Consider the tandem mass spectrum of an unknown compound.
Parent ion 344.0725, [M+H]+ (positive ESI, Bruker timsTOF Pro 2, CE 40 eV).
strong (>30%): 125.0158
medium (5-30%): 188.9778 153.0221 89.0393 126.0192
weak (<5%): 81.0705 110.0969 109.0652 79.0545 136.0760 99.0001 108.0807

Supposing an [M+H]+ ion, M works out to 344.0725 - 1.0073 = 343.0652 Da.
For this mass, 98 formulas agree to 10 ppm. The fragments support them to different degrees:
C10H15F2N3O6S +0.8 ppm, 100%
C13H12ClF2N5O2 +1.4 ppm, 100%
C9H13F3N5O4P -1.5 ppm, 100%
C15H18ClNO4S +2.1 ppm, 100%
C13H17N3O4S2 -2.4 ppm, 100%
C15H18ClNO4S and C13H17N3O4S2 explain the fragments about equally well. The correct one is C15H18ClNO4S (+2.1 ppm, RDBE 7).
Given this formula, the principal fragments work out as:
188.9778 C7H6ClO2S+, loss of C8H13NO2
125.0158 C7H6Cl+, loss of C8H13NO4S; chlorobenzyl
110.0969 C7H12N+, loss of C8H7ClO4S
109.0652 C7H9O+, loss of C8H10ClNO3S
89.0393 C7H5+, loss of C8H14ClNO4S
81.0705 C6H9+, loss of C9H10ClNO4S
Our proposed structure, Cc1cc(S(=O)(=O)N2CC(C(=O)O)C(C3CC3)C2)ccc1Cl, matches the formula C15H18ClNO4S.
